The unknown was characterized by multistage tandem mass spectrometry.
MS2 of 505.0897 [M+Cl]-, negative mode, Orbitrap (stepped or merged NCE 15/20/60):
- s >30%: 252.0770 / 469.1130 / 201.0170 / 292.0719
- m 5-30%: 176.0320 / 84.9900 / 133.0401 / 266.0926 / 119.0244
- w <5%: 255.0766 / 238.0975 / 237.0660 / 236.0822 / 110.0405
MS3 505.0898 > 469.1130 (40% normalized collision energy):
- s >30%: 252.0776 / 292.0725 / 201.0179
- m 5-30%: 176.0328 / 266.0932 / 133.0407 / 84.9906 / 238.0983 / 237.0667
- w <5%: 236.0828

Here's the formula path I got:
C23H17ClF3N4O4- -(ClH)-> C23H16F3N4O4-
Deduce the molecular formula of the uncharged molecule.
C23H17F3N4O4
SMILES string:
O=C(Cn1c(=O)n(Cc2ccccc2)c(=O)c2ncccc21)Nc1ccc(OC(F)(F)F)cc1
Any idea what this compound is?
2-{3-benzyl-2,4-dioxo-1H,2H,3H,4H-pyrido[3,2-d]pyrimidin-1-yl}-N-[4-(trifluoromethoxy)phenyl]acetamide
